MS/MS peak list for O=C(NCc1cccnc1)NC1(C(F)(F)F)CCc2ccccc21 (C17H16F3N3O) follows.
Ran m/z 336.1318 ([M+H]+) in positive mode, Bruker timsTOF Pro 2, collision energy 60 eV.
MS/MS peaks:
big peaks (> 30 %) | 93.0576 [C6H7N+]	135.0555 [C7H7N2O+]
mid-size peaks (5–30 %) | 80.0501	92.0494 [C6H6N+]	107.0609 [C6H7N2+]
small peaks (≤ 5 %) | 79.0418 [C5H5N+]	109.0762 [C6H9N2+]	165.0496 [C10H7F2+]
